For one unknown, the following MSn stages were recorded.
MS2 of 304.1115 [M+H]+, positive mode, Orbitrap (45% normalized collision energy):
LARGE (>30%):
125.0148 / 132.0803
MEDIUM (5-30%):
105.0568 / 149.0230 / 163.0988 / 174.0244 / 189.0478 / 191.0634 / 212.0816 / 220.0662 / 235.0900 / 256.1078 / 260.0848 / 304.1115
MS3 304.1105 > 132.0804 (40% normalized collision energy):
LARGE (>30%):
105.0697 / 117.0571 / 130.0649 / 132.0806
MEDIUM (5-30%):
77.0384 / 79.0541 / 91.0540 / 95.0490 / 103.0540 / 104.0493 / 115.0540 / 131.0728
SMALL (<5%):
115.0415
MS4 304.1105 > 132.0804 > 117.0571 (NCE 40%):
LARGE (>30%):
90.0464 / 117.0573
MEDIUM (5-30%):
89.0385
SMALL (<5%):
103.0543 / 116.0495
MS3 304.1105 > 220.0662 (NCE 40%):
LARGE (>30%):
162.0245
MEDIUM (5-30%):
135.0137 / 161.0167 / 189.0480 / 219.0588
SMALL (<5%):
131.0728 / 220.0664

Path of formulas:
C15H18N3O2S+ -(C6H8N2O2S)-> C9H10N+ -(CH3)-> C8H7N+
1. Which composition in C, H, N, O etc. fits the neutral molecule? C15H17N3O2S
2. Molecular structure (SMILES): CSc1nccc(Oc2ccc(N3CCOCC3)cc2)n1
